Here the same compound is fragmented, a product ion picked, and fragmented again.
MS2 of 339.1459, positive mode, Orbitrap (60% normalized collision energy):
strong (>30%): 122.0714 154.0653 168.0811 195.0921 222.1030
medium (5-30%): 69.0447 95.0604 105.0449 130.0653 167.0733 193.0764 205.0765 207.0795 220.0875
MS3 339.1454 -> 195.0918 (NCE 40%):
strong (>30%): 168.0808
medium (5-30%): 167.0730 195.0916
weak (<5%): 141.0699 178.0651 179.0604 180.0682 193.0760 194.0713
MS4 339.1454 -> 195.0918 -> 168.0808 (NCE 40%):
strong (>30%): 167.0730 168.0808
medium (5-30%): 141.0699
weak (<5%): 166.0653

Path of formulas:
C18H19N4O3+ -(C5H8N2O3)-> C13H11N2+ -(CHN)-> C12H10N+
Adduct: [M+H]+
Formula: C18H18N4O3
Class: Organoheterocyclic compounds > Imidazopyridines
Smiles: O=C(O)CCC(=O)N1CCc2[nH]cnc2C1c1cccc2[nH]ccc12
